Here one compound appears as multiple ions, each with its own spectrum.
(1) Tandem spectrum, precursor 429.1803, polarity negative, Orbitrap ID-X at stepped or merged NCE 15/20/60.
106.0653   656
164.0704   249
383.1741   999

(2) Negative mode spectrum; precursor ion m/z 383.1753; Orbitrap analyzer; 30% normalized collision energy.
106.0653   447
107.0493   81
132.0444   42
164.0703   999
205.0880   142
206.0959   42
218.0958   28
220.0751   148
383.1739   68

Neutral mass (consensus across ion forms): 384.1821 from 429.1803 as [M+HCOO]-, 384.1826 from 383.1753 as [M-H]-
Give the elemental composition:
C25H24N2O2
Determine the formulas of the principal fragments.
from the [M-H]- precursor, 205.0880 C15H11N-; 164.0703 C9H10NO2-; 132.0444 C8H6NO-; 107.0493 C7H7O-; 106.0653 C7H8N-
Proposed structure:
Cc1ccc(OCC(=O)NCC(c2ccccc2)c2c[nH]c3ccccc23)cc1
